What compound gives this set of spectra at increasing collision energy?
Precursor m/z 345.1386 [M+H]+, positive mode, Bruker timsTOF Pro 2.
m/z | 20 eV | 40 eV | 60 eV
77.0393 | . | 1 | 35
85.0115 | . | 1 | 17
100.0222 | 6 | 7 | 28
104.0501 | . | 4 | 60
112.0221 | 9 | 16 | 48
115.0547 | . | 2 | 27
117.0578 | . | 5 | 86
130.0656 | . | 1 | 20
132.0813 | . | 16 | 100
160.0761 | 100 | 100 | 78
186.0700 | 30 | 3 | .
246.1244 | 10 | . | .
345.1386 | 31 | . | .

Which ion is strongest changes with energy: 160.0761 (C10H10NO+) at the low end, 132.0813 (C9H10N+) at the high end.
Fragments	246.1244 C13H16N3O2+, 186.0700 C7H12N3OS+, 160.0761 C10H10NO+, 132.0813 C9H10N+, 130.0656 C9H8N+, 117.0578 C8H7N+, 115.0547 C9H7+, 112.0221 C5H6NS+
Formula	C17H20N4O2S
Smiles	Cc1ncsc1CN(C)C(=O)NC1CC(=O)N(c2ccccc2)C1
